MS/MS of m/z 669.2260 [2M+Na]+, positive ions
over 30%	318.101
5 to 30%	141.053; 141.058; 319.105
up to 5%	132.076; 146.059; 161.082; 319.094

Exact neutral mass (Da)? 323.1182. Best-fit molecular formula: C17H14FN5O. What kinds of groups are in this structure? amide; benzene ring; aryl fluoride. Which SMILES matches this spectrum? O=C(Cn1nnc(-c2cccc(F)c2)n1)N1CCc2ccccc21. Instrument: Bruker timsTOF Pro 2. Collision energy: 60 eV. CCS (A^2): 247.1.
